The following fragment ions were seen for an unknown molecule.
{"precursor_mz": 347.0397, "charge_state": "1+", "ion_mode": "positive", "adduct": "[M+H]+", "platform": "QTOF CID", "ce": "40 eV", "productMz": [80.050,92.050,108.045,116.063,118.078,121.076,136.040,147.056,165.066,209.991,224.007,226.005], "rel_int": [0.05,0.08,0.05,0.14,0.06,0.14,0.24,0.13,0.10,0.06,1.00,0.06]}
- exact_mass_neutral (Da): 346.0317
- Give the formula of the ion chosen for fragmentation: C16H16BrN2O2+
- Which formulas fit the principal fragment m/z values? 224.007 C10H11BrN+; 147.056 C8H7N2O+; 136.040 C7H6NO2+; 121.076 C7H9N2+; 116.063 C9H8+
- Fragment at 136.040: C7H6NO2+
- What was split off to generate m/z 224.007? C6H5NO2
- What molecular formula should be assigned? C16H15BrN2O2
- Unsaturation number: 10
- Moieties: carboxylic acid; tertiary amine; benzene ring; pyridine; aryl bromide
- SMILES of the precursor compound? O=C(O)c1cccnc1CN1CCc2c(Br)cccc2C1
